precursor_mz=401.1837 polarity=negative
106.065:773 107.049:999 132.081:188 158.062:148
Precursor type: [M+HCOO]-
Elemental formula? C19H24N4O3
Notes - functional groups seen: amide, methoxy, benzene ring, pyrrolidine, pyrimidine
SMILES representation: COC1CC(CNC(=O)COc2ccccc2C)N(c2ccncn2)C1
Instrument: Bruker timsTOF Pro 2
Collision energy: 60 eV
Collision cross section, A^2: 206.1
